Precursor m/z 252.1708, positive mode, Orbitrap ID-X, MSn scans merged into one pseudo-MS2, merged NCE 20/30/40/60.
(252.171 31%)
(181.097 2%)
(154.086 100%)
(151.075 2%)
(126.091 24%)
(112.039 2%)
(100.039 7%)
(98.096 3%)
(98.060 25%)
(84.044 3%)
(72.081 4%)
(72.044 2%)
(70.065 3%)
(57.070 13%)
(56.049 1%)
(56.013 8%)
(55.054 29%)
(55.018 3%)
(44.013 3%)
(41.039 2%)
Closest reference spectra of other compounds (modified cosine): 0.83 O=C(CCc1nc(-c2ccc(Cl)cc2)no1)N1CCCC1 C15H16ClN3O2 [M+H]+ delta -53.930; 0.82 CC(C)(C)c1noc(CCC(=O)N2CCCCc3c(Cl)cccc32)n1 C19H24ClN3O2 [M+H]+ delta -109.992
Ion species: [M+H]+
Calculate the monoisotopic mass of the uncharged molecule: 251.1634
Based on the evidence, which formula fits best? C13H21N3O2
List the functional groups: amide, pyrrolidine
Identify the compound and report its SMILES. CC(C)(C)c1noc(CCC(=O)N2CCCC2)n1
Identified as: 3-(3-tert-butyl-1,2,4-oxadiazol-5-yl)-1-(pyrrolidin-1-yl)propan-1-one
